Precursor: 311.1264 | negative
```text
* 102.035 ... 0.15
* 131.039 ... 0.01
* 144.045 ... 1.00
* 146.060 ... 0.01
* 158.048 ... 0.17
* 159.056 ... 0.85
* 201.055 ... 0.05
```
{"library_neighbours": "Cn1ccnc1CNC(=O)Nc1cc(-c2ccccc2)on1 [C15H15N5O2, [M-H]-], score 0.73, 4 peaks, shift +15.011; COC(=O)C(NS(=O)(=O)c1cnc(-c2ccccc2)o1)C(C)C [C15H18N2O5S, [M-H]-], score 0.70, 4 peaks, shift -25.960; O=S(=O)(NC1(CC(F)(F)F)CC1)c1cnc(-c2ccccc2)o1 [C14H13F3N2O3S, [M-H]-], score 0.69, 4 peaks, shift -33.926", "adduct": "[M-H]-", "candidate_formulas": "C15H16N6O2 (+0.6 ppm), C20H18F2O (+3.5 ppm), C13H26FO3PS (+4.0 ppm), C11H24N2O6S (-5.9 ppm), C13H15F3N6 (+8.5 ppm); 39 CHNOPSFCl formulas within 10 ppm", "formula": "C15H16N6O2", "fragments": "201.055 C8H5N6O-, 159.056 C9H7N2O-, 144.045 C9H6NO-", "rdbe": "11", "groups": "urea; benzene ring", "smiles": "CCn1cnnc1CNC(=O)Nc1cc(-c2ccccc2)on1", "instrument": "Bruker timsTOF Pro 2", "collision_energy": "40 eV", "ccs": "179.0"}
